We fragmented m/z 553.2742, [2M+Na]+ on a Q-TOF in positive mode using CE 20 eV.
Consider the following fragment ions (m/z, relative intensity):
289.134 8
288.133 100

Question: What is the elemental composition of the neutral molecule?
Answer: C13H19N3O3
Question: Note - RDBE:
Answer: 6
